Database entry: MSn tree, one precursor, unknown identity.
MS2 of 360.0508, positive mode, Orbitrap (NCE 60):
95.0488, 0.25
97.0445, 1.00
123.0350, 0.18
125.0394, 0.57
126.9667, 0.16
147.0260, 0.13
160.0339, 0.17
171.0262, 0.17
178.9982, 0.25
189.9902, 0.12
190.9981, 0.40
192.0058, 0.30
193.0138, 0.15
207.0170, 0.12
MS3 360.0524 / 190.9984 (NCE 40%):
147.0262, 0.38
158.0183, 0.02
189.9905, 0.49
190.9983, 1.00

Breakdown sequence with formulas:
C18H15FNO2S2+, minus C8H8FNO2 gives C10H7S2+
Which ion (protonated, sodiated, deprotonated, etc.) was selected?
[M+H-H2O]+
From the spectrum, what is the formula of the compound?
C18H16FNO3S2
SMILES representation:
N(CC(O)c1ccc(-c2cccs2)s1)C(=O)COc1ccccc1F
